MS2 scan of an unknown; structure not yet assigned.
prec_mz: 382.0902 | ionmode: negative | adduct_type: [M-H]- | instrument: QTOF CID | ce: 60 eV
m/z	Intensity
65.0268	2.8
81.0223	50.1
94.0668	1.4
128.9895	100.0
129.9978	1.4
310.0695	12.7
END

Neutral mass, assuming [M-H]-: 382.0902 + 1.0073 = 383.0975 Da.
formula_candidates=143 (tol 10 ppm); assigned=C16H21N3O4S2; error=+0.3 ppm; rdbe=8
MS2 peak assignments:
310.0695 C13H16N3O2S2-, loss of C3H4O2
128.9895 C4H3NO2S-, loss of C12H17N2O2S
81.0223 C4H3NO-, loss of C12H17N2O3S2
Substructure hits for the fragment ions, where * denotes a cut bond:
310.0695 *c1cc(S(=O)(=O)N2CCN(Cc3cccs3)CC2)cn1*
Structure: CCn1cc(S(=O)(=O)N2CCN(Cc3cccs3)CC2)cc1C(=O)O (C16H21N3O4S2).
